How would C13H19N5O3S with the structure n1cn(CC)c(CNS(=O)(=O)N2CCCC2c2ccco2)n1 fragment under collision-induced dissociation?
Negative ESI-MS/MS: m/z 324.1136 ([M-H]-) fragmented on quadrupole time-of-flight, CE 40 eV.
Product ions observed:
Dominant (>30%): 97.053, 171.035. Intermediate (5-30%): 63.963, 64.971, 77.967, 158.998, 189.046. Minor (<5%): 69.046, 81.033.
